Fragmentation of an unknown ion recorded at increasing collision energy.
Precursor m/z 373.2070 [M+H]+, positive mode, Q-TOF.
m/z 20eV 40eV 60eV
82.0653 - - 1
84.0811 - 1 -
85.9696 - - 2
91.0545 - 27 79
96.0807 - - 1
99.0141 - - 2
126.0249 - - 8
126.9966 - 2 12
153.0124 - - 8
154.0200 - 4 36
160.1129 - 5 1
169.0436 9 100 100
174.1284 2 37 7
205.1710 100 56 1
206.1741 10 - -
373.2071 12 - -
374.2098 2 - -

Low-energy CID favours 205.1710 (C13H21N2+), whereas high-energy CID favours 169.0436 (C7H9N2OS+).
1. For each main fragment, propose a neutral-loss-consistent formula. 205.1710 C13H21N2+, 174.1284 C12H16N+, 169.0436 C7H9N2OS+, 154.0200 C6H6N2OS+, 126.9966 C4H3N2OS+, 91.0545 C7H7+
2. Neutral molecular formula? C20H28N4OS
3. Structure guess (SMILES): CC(C)c1cnc(NC(=O)N(C)CC2CCN(Cc3ccccc3)C2)s1
